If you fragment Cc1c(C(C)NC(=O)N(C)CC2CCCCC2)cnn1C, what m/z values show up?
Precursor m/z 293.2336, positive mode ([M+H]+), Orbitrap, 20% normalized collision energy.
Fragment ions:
m/z 97.0759|91 "C5H9N2+" / 123.0916|100 "C7H11N2+" / 128.1434|4 "C8H18N+" / 154.1225|40 "C9H16NO+" / 166.0974|17 "C8H12N3O+" / 171.1492|5 "C9H19N2O+" / 197.1647|22 "C11H21N2O+" / 293.2335|61 "C16H29N4O+"
